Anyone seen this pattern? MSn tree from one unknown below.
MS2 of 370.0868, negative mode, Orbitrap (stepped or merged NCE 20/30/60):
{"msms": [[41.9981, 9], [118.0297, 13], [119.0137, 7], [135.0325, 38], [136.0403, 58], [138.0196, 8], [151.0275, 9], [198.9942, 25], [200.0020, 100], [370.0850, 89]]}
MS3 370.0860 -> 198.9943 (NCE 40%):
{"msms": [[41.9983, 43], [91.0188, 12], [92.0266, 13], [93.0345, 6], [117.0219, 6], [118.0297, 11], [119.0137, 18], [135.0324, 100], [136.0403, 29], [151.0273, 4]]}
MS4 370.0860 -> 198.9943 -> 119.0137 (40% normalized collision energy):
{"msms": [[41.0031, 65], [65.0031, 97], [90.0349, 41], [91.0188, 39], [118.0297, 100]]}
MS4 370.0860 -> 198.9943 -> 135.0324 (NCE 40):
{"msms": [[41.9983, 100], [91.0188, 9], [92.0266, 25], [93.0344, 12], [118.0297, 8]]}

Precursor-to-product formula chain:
C18H16N3O4S- -(C11H11N2)-> C7H5NO4S- -(H2NO2S)-> C7H3O2-
C18H16N3O4S- -(C11H11N2)-> C7H5NO4S- -(O2S)-> C7H5NO2-
ADDUCT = [M-H]-
FORMULA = C18H17N3O4S
SMILES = NC(=O)c1cc(S(=O)(=O)Nc2ccc3cc(C4CC4)[nH]c3c2)ccc1O
NAME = CD73-IN-1
